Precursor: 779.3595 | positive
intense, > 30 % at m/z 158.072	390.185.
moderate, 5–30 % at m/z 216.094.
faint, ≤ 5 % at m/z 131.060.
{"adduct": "[2M+H]+", "formula": "C21H20FN7", "fragments": "390.185 C21H21FN7+, 216.094 C12H11FN3+, 158.072 C9H8N3+", "smiles": "Fc1ccc(-c2nnc3n2CC(NCc2ccc(-n4cncn4)cc2)CC3)cc1", "instrument": "Bruker timsTOF Pro 2", "collision_energy": "60 eV", "ccs": "260.3"}
